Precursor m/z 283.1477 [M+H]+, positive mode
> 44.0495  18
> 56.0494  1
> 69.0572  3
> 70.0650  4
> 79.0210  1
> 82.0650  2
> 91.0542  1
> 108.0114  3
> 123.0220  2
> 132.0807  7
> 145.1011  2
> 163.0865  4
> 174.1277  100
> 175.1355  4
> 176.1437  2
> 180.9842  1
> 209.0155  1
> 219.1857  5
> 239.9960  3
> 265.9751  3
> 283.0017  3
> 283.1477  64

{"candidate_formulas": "C14H22N2O2S (+0.8 ppm), C14H19F5 (-1.0 ppm), C13H24ClFO3 (+2.2 ppm), C12H24FO4P (+2.8 ppm); 11 CHNOPSFCl formulas within 5 ppm", "formula": "C14H22N2O2S", "precursor_ion": "C14H23N2O2S+", "fragments": "175.1355 C12H17N+, 174.1277 C12H16N+, 70.0650 C4H8N+, 44.0495 C2H6N+", "groups": "sulfonamide; benzene ring; piperidine", "smiles": "CN(C)S(=O)(=O)N1CCC(Cc2ccccc2)CC1", "instrument": "Orbitrap ID-X", "collision_energy": "NCE 20"}
